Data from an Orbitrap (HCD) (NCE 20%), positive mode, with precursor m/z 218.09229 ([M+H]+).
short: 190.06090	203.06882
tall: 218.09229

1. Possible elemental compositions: C11H11N3O2 (-0.5 ppm), C8H15ClF3N (+2.3 ppm), C6H12ClN7 (+3.4 ppm), C6H14F3N3S (-4.8 ppm)
2. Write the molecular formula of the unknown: C11H11N3O2
3. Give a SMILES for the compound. Cn1ncc2c(C(=O)O)cc(C3CC3)nc21
